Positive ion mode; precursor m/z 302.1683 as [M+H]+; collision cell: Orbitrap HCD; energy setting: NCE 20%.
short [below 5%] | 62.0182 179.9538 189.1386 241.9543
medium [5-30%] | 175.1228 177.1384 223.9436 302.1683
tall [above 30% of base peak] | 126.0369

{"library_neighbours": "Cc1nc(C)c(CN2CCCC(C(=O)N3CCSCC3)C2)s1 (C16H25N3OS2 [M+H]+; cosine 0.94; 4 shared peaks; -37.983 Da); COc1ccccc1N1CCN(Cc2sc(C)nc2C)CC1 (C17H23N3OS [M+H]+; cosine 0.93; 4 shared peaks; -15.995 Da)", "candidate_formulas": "C16H25ClFNO (+0.5 ppm), C17H23N3S (-0.8 ppm), C19H24ClN (+4.3 ppm); 11 CHNOPSFCl formulas within 5 ppm", "formula": "C17H23N3S", "smiles": "c1ccccc1CN1CCN(Cc2sc(C)nc2C)CC1"}
